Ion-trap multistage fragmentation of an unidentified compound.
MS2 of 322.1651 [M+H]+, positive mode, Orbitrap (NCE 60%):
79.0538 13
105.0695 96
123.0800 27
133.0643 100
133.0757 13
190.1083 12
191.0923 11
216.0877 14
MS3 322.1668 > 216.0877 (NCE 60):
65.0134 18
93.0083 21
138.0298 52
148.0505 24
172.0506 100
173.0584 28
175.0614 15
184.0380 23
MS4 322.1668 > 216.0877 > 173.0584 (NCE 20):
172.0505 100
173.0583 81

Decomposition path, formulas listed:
C18H20N5O+ -(C8H10)-> C10H10N5O+ -(CH3N2)-> C9H7N3O+
1. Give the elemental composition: C18H19N5O
2. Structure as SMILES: Cc1ccc(C)c(C(=O)Nc2cnc(-n3nc(C)cc3C)nc2)c1
